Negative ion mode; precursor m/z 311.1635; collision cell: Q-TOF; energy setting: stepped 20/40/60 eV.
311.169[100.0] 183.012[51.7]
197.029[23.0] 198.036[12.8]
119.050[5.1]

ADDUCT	[M-H]-
CANDIDATE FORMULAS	C14H29ClO5 (+1.4 ppm), C18H23F3O (+2.2 ppm), C16H20N6O (+2.9 ppm), C15H30ClFOS (+5.7 ppm), C17H25FO4 (-9.3 ppm); 31 CHNOPSFCl formulas within 10 ppm
FORMULA	C16H20N6O
SMILES	Cn1cc(C2NC(=O)CCC2Nc2ccnc(C3CC3)n2)cn1
NAME	(5R,6S)-5-[(2-cyclopropylpyrimidin-4-yl)amino]-6-(1-methyl-1H-pyrazol-4-yl)piperidin-2-one
